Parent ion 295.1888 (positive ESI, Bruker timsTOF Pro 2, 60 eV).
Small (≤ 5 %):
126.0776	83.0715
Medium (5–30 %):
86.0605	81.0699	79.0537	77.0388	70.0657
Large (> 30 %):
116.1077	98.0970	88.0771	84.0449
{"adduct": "[M+H]+", "formula": "C13H22N6O2", "smiles": "CC1COCCCN1C(=O)NCc1nnnn1CC1CC1"}
